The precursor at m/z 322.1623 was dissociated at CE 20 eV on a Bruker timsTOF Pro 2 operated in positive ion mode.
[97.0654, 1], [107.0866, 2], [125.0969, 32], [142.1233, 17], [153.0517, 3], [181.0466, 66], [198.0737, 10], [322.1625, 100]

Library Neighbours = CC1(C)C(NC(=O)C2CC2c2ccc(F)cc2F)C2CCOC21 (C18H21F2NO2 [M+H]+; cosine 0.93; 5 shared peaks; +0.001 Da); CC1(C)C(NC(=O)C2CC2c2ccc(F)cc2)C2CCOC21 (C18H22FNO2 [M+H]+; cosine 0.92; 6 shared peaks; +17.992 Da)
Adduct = [M+H]+
Formula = C18H21F2NO2
Groups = amide; benzene ring; aryl fluoride
Smiles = CC1(C)C(NC(=O)C2CC2c2c(F)cccc2F)C2CCOC21
